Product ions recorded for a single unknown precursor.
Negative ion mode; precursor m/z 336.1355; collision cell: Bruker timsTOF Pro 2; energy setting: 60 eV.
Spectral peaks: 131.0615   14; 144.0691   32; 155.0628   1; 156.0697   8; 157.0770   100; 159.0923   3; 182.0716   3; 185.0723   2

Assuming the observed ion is [M-H]-, M is 336.1355 + 1.0073 = 337.1428 Da.
There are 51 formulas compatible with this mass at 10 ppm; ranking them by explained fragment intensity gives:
C19H19N3O3 +0.4 ppm, 100%
C9H17F2N9O3 +1.6 ppm, 100%
C12H19N9OS -1.6 ppm, 100%
C14H20ClN7O +2.9 ppm, 100%
C17H16FN7 -7.0 ppm, 100%
In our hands C19H19N3O3 and C17H16FN7 covered the product ions equally; we went with C19H19N3O3 (+0.4 ppm, RDBE 12).
Assigned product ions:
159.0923 C10H11N2-, loss of C9H7NO3
157.0770 C10H9N2-, loss of C9H9NO3
156.0697 C10H8N2-, loss of C9H10NO3
144.0691 C9H8N2-, loss of C10H10NO3
131.0615 C8H7N2-, loss of C11H11NO3
The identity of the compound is Cc1cccc2[nH]c(CCC(=O)NCc3cccc(C(=O)O)c3)nc12, formula C19H19N3O3.
